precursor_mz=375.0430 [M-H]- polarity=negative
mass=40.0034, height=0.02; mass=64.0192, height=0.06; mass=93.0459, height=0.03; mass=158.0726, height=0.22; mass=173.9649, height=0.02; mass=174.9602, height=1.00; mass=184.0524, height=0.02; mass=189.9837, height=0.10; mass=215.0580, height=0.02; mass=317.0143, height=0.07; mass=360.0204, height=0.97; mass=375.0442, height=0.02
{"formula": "C17H14Cl2N4O2", "smiles": "c1(C(=O)Nc2cc(Cl)c(OC)c(Cl)c2)cnn(-c2ccccn2)c1C", "instrument": "Orbitrap ID-X", "collision_energy": "30% (normalized)"}
